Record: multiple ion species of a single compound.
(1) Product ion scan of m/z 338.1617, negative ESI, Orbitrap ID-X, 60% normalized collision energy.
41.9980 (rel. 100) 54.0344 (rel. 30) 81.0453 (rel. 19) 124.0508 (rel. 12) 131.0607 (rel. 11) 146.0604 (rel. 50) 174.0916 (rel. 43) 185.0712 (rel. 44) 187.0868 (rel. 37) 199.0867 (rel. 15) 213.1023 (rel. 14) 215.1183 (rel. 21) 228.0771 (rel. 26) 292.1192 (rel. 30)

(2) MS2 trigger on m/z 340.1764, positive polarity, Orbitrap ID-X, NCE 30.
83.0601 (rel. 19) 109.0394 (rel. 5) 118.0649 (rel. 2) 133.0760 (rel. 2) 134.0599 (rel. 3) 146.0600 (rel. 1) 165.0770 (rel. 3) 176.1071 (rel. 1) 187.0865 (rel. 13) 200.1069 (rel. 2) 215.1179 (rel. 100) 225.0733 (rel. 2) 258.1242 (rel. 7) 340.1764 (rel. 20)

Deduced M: 339.1690 from 338.1617 as [M-H]-; 339.1691 from 340.1764 as [M+H]+.
{"formula": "C18H21N5O2", "fragments": "from the [M+H]+ precursor, 258.1242 C14H16N3O2+, 215.1179 C13H15N2O+, 187.0865 C11H11N2O+, 109.0394 C5H5N2O+, 83.0601 C4H7N2+", "smiles": "CC(=NNC(=O)c1ccn(C)n1)c1ccc(NC(=O)C2CCC2)cc1"}
